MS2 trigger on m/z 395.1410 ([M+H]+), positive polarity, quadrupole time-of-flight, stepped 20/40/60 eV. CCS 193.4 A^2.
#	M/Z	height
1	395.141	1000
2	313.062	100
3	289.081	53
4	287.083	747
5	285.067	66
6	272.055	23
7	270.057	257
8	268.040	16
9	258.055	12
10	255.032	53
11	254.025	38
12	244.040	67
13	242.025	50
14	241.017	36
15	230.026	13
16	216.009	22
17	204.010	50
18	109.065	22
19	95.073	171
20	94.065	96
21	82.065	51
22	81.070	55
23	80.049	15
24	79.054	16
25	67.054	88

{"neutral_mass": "394.1327", "formula": "C20H21F3N2OS", "fragments": "287.083 C13H14F3N2S+, 270.057 C13H11F3NS+, 95.073 C6H9N+", "smiles": "C(=O)(CC1C=CCC1)N1CCC(c2nc3cc(C(F)(F)F)ccc3s2)CC1", "name": "2-(cyclopent-2-en-1-yl)-1-{4-[5-(trifluoromethyl)-1,3-benzothiazol-2-yl]piperidin-1-yl}ethan-1-one"}
